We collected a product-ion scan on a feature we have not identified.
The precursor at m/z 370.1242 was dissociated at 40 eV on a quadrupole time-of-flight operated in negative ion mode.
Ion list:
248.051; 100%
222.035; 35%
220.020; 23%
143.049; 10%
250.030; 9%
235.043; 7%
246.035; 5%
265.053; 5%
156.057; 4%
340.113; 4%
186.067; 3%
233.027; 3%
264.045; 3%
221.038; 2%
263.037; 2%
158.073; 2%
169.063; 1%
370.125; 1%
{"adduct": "[M-H]-", "formula": "C19H21N3O3S", "smiles": "Cc1ccccc1CC(CO)Nc1ncnc2ccc(S(C)(=O)=O)cc12"}
